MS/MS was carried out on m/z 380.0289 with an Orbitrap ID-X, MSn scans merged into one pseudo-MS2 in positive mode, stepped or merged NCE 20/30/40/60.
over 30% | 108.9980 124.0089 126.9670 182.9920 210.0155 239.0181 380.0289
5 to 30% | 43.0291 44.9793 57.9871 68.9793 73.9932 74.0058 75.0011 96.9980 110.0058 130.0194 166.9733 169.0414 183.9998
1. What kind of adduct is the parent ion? [M+H]+
2. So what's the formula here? C16H14ClN3O2S2
3. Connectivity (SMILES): Cc1cc(Cl)ccc1OC(C)C(=O)Nc1nnc(-c2cccs2)s1
